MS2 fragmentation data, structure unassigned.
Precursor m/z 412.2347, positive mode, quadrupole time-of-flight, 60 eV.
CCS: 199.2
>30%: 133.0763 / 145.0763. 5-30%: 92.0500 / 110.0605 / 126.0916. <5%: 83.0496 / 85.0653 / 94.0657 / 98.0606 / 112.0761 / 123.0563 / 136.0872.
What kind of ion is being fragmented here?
[M+H]+
Which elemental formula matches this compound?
C22H29N5O3
Key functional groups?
methoxy; tertiary amine; pyridine; piperidine; imidazole
Output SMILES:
COC1(c2nc(C3CCOCC3)no2)CCN(Cc2cnc3c(C)cccn23)CC1
